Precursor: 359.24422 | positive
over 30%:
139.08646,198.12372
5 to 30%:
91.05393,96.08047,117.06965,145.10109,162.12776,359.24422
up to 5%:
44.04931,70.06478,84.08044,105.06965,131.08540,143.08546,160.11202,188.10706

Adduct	[M+H]+
Formula	C20H30N4O2
Fragments	198.12372 C9H16N3O2+, 162.12776 C11H16N+, 145.10109 C11H13+, 139.08646 C7H11N2O+, 117.06965 C9H9+, 96.08047 C6H10N+, 91.05393 C7H7+, 44.04931 C2H6N+
Smiles	CNC(=O)CN1CCC(NC(=O)N2CCC(c3ccccc3)CC2)CC1
Instrument	Orbitrap ID-X
Collision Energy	stepped or merged NCE 15/20/60
